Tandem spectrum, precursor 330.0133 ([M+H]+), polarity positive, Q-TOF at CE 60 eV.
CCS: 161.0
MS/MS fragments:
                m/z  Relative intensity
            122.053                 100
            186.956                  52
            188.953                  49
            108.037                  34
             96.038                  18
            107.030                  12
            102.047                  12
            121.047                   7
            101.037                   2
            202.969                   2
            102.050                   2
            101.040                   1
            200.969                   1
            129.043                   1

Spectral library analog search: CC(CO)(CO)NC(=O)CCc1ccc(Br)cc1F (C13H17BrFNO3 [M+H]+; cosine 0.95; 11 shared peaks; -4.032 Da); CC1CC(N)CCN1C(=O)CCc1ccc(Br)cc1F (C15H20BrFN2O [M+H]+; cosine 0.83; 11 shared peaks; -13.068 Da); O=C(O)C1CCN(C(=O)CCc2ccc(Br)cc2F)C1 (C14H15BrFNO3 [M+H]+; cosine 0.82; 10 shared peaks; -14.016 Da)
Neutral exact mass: 329.0063
Suggest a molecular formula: C13H13BrFNO3
Best-matching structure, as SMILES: O=C(CCc1ccc(Br)cc1F)NC1(C(=O)O)CC1
Proper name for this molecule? 1-[3-(4-bromo-2-fluorophenyl)propanamido]cyclopropane-1-carboxylic acid
